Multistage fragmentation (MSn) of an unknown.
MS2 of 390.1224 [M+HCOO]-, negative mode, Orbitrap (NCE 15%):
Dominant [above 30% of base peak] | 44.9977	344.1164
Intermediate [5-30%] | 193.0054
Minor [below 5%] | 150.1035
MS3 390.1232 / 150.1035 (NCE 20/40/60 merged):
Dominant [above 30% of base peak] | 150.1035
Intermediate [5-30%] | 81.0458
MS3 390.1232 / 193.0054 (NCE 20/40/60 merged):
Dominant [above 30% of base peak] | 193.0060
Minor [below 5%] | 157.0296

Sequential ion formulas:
C19H21ClN3O4-, minus C11H9ClO4 gives C8H12N3-
C19H21ClN3O4-, minus C9H15N3O2 gives C10H6ClO2-
Q: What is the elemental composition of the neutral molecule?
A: C18H20ClN3O2
Q: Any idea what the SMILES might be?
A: O=C(Cc1cc(Cl)cc2c1OCC2)N1CCCC(c2ccn[nH]2)C1
